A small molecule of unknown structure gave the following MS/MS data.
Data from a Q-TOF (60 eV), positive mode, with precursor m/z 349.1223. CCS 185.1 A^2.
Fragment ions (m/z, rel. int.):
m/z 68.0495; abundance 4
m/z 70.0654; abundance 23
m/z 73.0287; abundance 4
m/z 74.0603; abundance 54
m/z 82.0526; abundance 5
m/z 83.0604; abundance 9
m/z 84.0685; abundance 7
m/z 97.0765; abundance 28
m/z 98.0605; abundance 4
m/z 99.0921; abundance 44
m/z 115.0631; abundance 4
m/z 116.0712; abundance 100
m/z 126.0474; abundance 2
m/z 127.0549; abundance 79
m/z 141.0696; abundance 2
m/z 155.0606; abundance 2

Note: [M+H]+ assumed; M = 349.1223 - 1.0073 = 348.1150 Da.
Accurate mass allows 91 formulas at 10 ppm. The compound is C17H20N2O4S (+1.9 ppm, 9 rings plus double bonds).
Annotated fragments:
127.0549 C10H7+, loss of C7H14N2O4S
116.0712 C5H10NO2+, loss of C12H11NO2S
99.0921 C5H11N2+, loss of C12H10O4S
97.0765 C5H9N2+, loss of C12H12O4S
83.0604 C4H7N2+, loss of C13H14O4S
74.0603 C3H8NO+, loss of C14H13NO3S
70.0654 C4H8N+, loss of C13H13NO4S
Output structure O=C(O)CCN1CCN(S(=O)(=O)c2ccc3ccccc3c2)CC1, formula C17H20N2O4S.
